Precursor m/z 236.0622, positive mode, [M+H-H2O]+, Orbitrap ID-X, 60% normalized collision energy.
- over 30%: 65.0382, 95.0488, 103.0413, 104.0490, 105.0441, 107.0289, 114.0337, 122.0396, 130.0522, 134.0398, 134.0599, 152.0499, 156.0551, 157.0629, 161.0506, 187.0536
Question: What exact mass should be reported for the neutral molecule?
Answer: 253.0663
Question: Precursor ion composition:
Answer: C11H8F2N3O+
Question: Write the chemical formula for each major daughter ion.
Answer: 187.0536 C10H6FN3+; 157.0629 C9H7N3+; 156.0551 C9H6N3+
Question: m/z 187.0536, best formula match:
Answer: C10H6FN3+
Question: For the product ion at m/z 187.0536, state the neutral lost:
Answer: CH2FO
Question: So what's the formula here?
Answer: C11H9F2N3O2
Question: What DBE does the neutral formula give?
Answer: 8
Question: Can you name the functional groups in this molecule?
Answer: carboxylic acid, pyrazole, pyrimidine
Question: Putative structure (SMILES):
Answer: O=C(O)c1cnn2c(C(F)F)cc(C3CC3)nc12
Question: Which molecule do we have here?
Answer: 5-cyclopropyl-7-(difluoromethyl)pyrazolo[1,5-a]pyrimidine-3-carboxylic acid
